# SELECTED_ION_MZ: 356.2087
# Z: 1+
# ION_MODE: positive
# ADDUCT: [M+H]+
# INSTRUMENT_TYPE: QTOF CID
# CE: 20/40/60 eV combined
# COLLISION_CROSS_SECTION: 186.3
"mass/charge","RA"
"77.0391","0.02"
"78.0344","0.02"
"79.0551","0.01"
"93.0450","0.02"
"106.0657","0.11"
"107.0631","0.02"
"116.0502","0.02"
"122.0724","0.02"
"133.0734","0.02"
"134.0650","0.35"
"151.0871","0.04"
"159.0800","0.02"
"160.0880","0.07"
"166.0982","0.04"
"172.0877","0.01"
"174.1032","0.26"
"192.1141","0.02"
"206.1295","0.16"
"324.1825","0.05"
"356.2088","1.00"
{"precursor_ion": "C19H26N5O2+", "fragments": "206.1295 C11H16N3O+; 174.1032 C10H12N3+; 106.0657 C7H8N+", "formula": "C19H25N5O2", "smiles": "CCc1cnccc1C(=O)NCC1CC(OC)CN1c1cc(C)ncn1"}
